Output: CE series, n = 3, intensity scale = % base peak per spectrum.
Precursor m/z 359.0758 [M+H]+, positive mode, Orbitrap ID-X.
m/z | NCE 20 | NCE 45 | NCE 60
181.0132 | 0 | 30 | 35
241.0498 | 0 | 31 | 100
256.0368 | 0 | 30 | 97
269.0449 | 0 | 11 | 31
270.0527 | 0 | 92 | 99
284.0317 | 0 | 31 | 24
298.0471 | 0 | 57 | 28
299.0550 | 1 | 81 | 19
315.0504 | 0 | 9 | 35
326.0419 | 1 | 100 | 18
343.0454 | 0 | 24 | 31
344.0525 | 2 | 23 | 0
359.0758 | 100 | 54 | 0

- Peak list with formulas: 344.0525 C17H12O8+; 343.0454 C17H11O8+; 326.0419 C17H10O7+; 315.0504 C16H11O7+; 299.0550 C16H11O6+; 298.0471 C16H10O6+; 284.0317 C15H8O6+; 270.0527 C15H10O5+
- Which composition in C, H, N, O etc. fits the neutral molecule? C18H14O8
- What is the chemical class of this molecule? Phenylpropanoids and polyketides > Isoflavonoids
- Where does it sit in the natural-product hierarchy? Shikimates and Phenylpropanoids; Isoflavonoids; Isoflavones
- State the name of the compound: Dichotomitin
- Propose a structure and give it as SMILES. COc1cc(-c2coc3cc4c(c(O)c3c2=O)OCO4)cc(O)c1OC
